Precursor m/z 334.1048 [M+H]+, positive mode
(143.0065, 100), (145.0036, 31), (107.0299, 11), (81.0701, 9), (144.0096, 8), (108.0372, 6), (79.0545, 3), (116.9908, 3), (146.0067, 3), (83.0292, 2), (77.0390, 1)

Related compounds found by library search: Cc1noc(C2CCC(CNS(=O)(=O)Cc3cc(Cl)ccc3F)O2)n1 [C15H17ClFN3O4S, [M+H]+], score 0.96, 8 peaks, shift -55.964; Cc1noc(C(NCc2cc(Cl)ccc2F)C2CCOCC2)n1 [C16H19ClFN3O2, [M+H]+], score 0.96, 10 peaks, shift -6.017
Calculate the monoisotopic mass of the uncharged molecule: 333.0966
Which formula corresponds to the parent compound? C15H21ClFNO2S
Fragmentation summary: 143.0065 C7H5ClF+, 108.0372 C7H5F+, 107.0299 C7H4F+, 81.0701 C6H9+, 79.0545 C6H7+
Anyone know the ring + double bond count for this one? 5
What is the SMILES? CCC(NCC1CCS(=O)(=O)CC1)c1cccc(Cl)c1F
Which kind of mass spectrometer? Bruker timsTOF Pro 2
Which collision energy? 60 eV
CCS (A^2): 175.5
